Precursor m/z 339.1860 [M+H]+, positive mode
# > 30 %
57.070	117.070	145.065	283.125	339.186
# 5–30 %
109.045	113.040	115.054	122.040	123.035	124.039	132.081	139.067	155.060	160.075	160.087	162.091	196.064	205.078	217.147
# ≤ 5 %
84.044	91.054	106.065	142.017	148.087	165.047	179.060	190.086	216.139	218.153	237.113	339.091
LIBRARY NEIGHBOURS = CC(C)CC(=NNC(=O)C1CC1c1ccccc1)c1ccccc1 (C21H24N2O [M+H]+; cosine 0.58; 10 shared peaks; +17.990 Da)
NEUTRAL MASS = 338.1794
FORMULA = C21H23FN2O
FRAGMENTS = 283.125 C17H16FN2O+, 160.075 C10H10NO+, 145.065 C10H9O+, 117.070 C9H9+, 57.070 C4H9+
DIAGNOSTIC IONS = 57.070 = butyl cation
SMILES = CC(C)(C)c1ccc(C2CC2C(=O)NN=Cc2cccc(F)c2)cc1
NAME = 2-(4-tert-Butylphenyl)-N'-[(E)-(3-fluorophenyl)methylidene]cyclopropanecarbohydrazide
INSTRUMENT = Orbitrap ID-X
COLLISION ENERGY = stepped or merged NCE 20/30/60
